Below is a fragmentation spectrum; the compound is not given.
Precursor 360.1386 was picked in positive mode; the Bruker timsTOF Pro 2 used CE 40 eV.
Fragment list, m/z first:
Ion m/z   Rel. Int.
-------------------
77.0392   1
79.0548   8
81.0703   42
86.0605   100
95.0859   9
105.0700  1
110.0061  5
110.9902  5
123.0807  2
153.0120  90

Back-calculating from [M+H]+, 360.1386 - 1.0073 yields a neutral mass of 359.1313 Da.
Accurate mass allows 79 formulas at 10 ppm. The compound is C18H21N3O3S (+2.7 ppm, 10 rings plus double bonds).
Diagnostic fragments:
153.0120 C6H5N2OS+, loss of C12H17NO2
95.0859 C7H11+, loss of C11H11N3O3S
86.0605 C4H8NO+, loss of C14H14N2O2S
81.0703 C6H9+, loss of C12H13N3O3S
79.0548 C6H7+, loss of C12H15N3O3S
Give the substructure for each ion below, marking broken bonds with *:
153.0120 *c1nnc(-c2cccs2)o1
95.0859 *CC1C=CCCC1
86.0605 *C1COCCN1*
81.0703 *C1C=CCCC1
Result: 2-(cyclohex-2-en-1-yl)-1-{3-[5-(thiophen-2-yl)-1,3,4-oxadiazol-2-yl]morpholin-4-yl}ethan-1-one | C18H21N3O3S | O=C(CC1C=CCCC1)N1CCOCC1c1nnc(-c2cccs2)o1
